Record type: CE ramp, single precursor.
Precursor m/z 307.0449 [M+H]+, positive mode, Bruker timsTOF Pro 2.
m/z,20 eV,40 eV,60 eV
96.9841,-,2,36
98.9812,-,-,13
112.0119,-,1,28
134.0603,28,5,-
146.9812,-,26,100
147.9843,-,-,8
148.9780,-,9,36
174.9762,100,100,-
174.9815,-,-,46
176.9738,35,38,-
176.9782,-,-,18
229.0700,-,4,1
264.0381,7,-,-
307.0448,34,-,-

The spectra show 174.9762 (C7H2ClF2O+) as the strongest signal at low energy, with 146.9812 (C6H2ClF2+) taking its place at high energy.
1. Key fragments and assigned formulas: 174.9762 C7H2ClF2O+; 146.9812 C6H2ClF2+; 134.0603 C8H8NO+; 112.0119 C6H2F2+
2. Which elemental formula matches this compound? C15H9ClF2N2O
3. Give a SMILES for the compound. N#CCc1ccccc1NC(=O)c1cc(F)c(F)cc1Cl
4. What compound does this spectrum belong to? 2-chloro-N-[2-(cyanomethyl)phenyl]-4,5-difluorobenzamide
